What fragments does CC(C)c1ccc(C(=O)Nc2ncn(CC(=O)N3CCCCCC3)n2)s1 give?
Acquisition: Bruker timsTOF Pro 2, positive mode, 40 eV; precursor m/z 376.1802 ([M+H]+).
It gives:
  358.171 , 100 "C18H24N5OS+"
  98.097 , 75 "C6H12N+"
  153.038 , 51 "C8H9OS+"
  250.131 , 24 "C11H16N5O2+"
  85.011 , 17 "C4H5S+"
  376.182 , 14 "C18H26N5O2S+"
  140.108 , 12 "C8H14NO+"
  112.112 , 12 "C7H14N+"
  127.058 , 8 "C7H11S+"
  343.147 , 5 "C17H21N5OS+"
  125.043 , 4 "C7H9S+"
